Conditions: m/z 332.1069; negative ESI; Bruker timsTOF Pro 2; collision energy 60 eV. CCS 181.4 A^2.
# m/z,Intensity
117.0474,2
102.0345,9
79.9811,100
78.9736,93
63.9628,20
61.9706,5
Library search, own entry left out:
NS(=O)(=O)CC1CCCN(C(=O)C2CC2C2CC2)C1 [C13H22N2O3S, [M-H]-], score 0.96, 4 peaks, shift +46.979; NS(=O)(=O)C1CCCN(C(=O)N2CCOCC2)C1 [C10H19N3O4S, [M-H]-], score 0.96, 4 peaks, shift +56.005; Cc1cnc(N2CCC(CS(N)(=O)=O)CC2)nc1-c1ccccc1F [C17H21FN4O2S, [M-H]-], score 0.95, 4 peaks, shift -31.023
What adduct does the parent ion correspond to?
[M-H]-
Formulas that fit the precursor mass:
C16H19N3O3S (-1.6 ppm), C13H17F2N3O5 (+1.6 ppm), C8H18ClF2N7O3 (+4.2 ppm), C10H21F2N3O5S (-8.5 ppm), C14H16FN7S (-9.1 ppm); 67 CHNOPSFCl formulas within 10 ppm
Formula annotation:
C16H19N3O3S
Ion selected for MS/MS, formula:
C16H18N3O3S-
Note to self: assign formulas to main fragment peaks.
79.9811 H2NO2S-, 78.9736 HNO2S-, 63.9628 O2S-, 61.9706 NOS-
Enter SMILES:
Cc1ccc2cc(C(=O)N3CCC(CS(N)(=O)=O)C3)ccc2n1
